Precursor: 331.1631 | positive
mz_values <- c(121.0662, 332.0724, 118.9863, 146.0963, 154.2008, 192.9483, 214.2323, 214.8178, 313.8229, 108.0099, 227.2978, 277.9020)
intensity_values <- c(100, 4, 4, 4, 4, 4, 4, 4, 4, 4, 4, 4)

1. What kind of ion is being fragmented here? [M+H]+
2. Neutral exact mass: 330.1555
3. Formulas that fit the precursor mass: C11H27FN4O2S2 (-0.4 ppm), C16H21F3N2O2 (+0.9 ppm), C8H24Cl2N10 (-1.3 ppm), C12H26O10 (+9.8 ppm); 46 CHNOPSFCl formulas within 10 ppm
4. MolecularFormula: C16H21F3N2O2
5. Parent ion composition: C16H22F3N2O2+
6. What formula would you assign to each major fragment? 146.0963 C10H12N+
7. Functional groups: amide, methoxy, secondary amine, benzene ring, piperidine, trifluoromethyl
8. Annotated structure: COc1ccc(CNC2CCC(C(F)(F)F)N(C(C)=O)C2)cc1
9. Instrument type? Bruker timsTOF Pro 2
10. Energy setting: stepped 20/40/60 eV
11. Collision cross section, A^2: 242.4
